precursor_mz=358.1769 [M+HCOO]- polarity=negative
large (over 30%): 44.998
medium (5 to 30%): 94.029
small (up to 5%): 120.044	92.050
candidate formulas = C8H21F2N9O2 (+0.2 ppm), C18H23N3O2 (-1.1 ppm), C13H23F4N3O (+3.1 ppm), C11H20FN9O (+3.9 ppm), C13H26F3N3S (-4.0 ppm); 13 CHNOPSFCl formulas within 5 ppm
formula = C18H23N3O2
smiles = Cc1cccc(CNC(=O)c2ccc(=O)n(CCN(C)C)c2)c1
name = 1-[2-(DIMETHYLAMINO)ETHYL]-N-[(3-METHYLPHENYL)METHYL]-6-OXO-1,6-DIHYDROPYRIDINE-3-CARBOXAMIDE
instrument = Orbitrap ID-X
collision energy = 60% (normalized)
